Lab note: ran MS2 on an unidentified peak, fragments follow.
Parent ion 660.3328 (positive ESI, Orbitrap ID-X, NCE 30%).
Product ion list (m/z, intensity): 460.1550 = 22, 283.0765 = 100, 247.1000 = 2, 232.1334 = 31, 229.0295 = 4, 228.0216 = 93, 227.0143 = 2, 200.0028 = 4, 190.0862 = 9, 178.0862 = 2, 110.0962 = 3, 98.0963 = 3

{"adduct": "[M+H]+", "formula": "C36H51Cl2N3O4", "smiles": "CCCCCCCCCCCC(=O)OCN1C(=O)CCc2ccc(OCCCCN3CCN(c4cccc(Cl)c4Cl)CC3)cc21", "name": "Aripiprazole lauroxil"}
